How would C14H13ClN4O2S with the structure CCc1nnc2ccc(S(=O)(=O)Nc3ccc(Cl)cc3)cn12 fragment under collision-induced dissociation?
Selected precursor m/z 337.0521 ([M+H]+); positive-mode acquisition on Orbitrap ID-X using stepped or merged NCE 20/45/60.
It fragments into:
67.041  7
94.052  28
107.060  4
127.018  19
146.071  6
147.079  75
179.069  15
218.048  3
337.052  100
